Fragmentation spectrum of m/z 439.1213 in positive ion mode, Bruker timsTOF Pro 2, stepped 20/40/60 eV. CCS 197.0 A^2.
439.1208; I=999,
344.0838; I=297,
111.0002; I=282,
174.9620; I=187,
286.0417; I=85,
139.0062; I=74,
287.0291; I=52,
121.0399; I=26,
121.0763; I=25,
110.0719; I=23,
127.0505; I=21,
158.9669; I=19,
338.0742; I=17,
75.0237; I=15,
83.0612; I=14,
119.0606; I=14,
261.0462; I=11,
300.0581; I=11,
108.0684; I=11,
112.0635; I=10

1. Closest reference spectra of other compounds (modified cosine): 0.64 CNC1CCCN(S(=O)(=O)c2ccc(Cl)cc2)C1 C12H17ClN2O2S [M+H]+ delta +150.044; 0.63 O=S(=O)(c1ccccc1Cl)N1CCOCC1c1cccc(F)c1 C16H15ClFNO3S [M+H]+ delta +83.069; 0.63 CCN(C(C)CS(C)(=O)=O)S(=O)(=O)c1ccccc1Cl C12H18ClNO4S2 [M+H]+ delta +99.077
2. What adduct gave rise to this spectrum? [M+H]+
3. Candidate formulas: C19H23ClN4O4S (+2.7 ppm), C25H23FO2S2 (+3.8 ppm), C13H28ClN2O10P (-6.8 ppm); 288 CHNOPSFCl formulas within 10 ppm
4. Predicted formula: C19H23ClN4O4S
5. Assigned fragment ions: 344.0838 C14H19ClN3O3S+, 174.9620 C6H4ClO2S+, 111.0002 C6H4Cl+
6. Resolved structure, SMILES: COCCN(C(=O)N1CCN(S(=O)(=O)c2ccccc2Cl)CC1)c1ccncc1
